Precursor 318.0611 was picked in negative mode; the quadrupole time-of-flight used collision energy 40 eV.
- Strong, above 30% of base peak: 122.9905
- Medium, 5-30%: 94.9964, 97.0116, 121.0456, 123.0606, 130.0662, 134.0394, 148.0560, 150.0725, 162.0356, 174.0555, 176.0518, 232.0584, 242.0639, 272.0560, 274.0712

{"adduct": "[M-H]-", "formula": "C16H14FNO3S", "fragments": "174.0555 C10H8NO2-; 148.0560 C9H7FN-; 122.9905 C6H3OS-; 121.0456 C8H6F-; 94.9964 C5H3S-", "rdbe": "10", "smiles": "O=C(O)c1ccc(F)c2c1CN(C(=O)Cc1ccsc1)CC2"}
